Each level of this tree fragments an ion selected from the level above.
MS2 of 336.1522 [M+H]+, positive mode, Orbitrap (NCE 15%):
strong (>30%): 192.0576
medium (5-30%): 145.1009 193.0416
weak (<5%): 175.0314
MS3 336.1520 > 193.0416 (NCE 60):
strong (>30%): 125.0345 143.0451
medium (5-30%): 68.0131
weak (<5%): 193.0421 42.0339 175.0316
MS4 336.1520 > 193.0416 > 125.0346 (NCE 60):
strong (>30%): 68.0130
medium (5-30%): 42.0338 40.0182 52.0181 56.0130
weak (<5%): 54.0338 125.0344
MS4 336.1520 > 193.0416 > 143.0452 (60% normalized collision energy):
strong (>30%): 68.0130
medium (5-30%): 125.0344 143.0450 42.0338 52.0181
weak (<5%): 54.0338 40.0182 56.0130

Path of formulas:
C17H20F2N3O2+ -(C8H14FN)-> C9H6FN2O2+ -(C4HF)-> C5H5N2O2+
{"formula": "C17H19F2N3O2", "smiles": "N(C(=O)c1cc(OC(F)F)n(C)n1)C1(C)CCCc2ccccc21"}
